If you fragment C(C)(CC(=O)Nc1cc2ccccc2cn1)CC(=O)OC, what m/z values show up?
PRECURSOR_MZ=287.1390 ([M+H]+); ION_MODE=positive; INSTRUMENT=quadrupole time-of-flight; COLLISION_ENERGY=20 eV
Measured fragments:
73.065:0.05 <C4H9O+>
115.076:0.48 <C6H11O2+>
143.071:0.96 <C7H11O3+>
145.077:1.00 <C9H9N2+>
213.103:0.04 <C13H13N2O+>
227.118:0.02 <C14H15N2O+>
237.102:0.07 <C15H13N2O+>
255.113:0.64 <C15H15N2O2+>
269.129:0.19 <C16H17N2O2+>
287.139:0.59 <C16H19N2O3+>
